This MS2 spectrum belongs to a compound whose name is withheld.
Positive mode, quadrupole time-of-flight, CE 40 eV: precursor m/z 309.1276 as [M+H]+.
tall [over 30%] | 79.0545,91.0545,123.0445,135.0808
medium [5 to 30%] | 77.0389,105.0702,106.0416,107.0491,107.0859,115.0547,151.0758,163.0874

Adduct [M+H]+ -> M = 309.1276 - 1.0073 = 308.1203 Da
Of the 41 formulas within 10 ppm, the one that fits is C15H20N2O3S (+2.8 ppm, RDBE 7).
Assign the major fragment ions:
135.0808 C9H11O+, loss of C6H10N2O2S
115.0547 C9H7+, loss of C6H14N2O3S
106.0416 C7H6O+, loss of C8H15N2O2S
105.0702 C8H9+, loss of C7H12N2O3S
91.0545 C7H7+, loss of C8H14N2O3S
79.0545 C6H7+, loss of C9H14N2O3S
77.0389 C6H5+, loss of C9H16N2O3S; phenyl
Structure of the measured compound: 1-(4-ethoxy-3-methylbenzenesulfonyl)-2-ethyl-4-methyl-1H-imidazole, C15H20N2O3S, CCOc1ccc(S(=O)(=O)n2cc(C)nc2CC)cc1C.
